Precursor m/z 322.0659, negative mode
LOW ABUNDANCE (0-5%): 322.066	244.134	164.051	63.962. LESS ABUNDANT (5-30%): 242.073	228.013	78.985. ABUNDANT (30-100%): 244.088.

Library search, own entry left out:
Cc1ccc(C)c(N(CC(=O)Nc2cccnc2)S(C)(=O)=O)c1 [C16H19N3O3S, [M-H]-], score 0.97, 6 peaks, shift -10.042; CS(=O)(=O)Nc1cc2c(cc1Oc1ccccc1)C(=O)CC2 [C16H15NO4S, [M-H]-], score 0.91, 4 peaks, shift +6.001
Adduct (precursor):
[M-H]-
Neutral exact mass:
323.0740
Candidate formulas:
C9H21Cl2FN3O2P (-0.2 ppm), C17H13N3O2S (+1.0 ppm), C7H17ClF2N5O3P (+1.9 ppm), C14H14FN3O3S (-2.5 ppm), C11H16Cl2FN5O (+4.9 ppm); 36 CHNOPSFCl formulas within 5 ppm
Composition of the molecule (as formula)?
C14H14FN3O3S
Compound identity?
2-[3-fluoro(methylsulfonyl)anilino]-N-(3-pyridinyl)acetamide
Molecular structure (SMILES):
CS(=O)(=O)N(CC(=O)Nc1cccnc1)c1cccc(F)c1
Instrument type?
Orbitrap ID-X
Energy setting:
NCE 20%
